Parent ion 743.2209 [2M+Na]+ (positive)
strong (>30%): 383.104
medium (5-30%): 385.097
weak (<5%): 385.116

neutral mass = 360.1144
formula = C18H20N2O4S
rdbe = 10
instrument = Bruker timsTOF Pro 2
collision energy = 40 eV
ccs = 269.7
